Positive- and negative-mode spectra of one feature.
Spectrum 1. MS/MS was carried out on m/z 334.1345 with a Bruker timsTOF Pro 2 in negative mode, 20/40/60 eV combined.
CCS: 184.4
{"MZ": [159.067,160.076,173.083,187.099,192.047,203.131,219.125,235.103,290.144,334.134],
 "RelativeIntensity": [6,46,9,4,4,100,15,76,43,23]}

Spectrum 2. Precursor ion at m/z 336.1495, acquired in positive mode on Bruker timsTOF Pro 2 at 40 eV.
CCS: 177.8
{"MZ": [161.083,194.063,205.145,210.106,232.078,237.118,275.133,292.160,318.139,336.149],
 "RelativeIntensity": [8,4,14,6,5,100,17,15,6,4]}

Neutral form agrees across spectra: 335.1418 from 334.1345 as [M-H]-; 335.1422 from 336.1495 as [M+H]+.
Formula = C15H21N5O2S
Fragments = from the [M-H]- precursor, 290.144 C14H20N5S-, 235.103 C11H15N4S-, 203.131 C11H15N4-, 173.083 C9H9N4-, 159.067 C8H7N4-
Smiles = C1(CSc2nc3nc(C)c(CCCC)c(C)n3n2)CNC(=O)O1
